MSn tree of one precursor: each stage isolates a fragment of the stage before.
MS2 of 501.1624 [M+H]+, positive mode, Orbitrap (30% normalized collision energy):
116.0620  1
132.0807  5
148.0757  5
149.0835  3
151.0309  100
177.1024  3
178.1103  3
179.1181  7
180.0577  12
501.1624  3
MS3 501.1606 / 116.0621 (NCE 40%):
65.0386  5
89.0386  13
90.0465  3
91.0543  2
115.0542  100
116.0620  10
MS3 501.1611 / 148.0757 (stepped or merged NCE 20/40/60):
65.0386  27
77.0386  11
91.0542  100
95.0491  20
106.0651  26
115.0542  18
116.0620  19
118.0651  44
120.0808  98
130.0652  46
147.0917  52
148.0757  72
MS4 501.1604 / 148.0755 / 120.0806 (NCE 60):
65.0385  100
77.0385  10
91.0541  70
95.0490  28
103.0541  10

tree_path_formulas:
C26H30ClN2O4S+, minus C17H22ClN2O4S gives C9H8+
C26H30ClN2O4S+, minus C17H20ClNO3S gives C9H10NO+, minus CO gives C8H10N+
Q: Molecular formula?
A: C26H29ClN2O4S
Q: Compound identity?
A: kn-93
Q: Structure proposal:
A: COc1ccc(S(=O)(=O)N(CCO)c2ccccc2CN(C)CC=Cc2ccc(Cl)cc2)cc1
